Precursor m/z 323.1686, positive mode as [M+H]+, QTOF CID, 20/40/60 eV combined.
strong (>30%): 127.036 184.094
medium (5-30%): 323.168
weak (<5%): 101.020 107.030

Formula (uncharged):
C16H20F2N4O
Inferred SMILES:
CCN(CC(=O)Nc1c(C)n[nH]c1C)Cc1c(F)cccc1F
